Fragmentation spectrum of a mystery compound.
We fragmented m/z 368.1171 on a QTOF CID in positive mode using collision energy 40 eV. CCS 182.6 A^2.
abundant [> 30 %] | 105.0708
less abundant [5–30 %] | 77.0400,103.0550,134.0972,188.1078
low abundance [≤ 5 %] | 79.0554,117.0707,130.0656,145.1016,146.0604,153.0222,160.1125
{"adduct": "[M+H]+", "neutral_mass": "367.1088", "fragments": "188.1078 C12H14NO+; 153.0222 C7H6ClN2+; 134.0972 C9H12N+; 117.0707 C9H9+; 105.0708 C8H9+; 103.0550 C8H7+; 79.0554 C6H7+; 77.0400 C6H5+", "formula": "C20H18ClN3O2", "smiles": "O=C1CC(c2nc(-c3ccccc3Cl)no2)CN1CCc1ccccc1"}
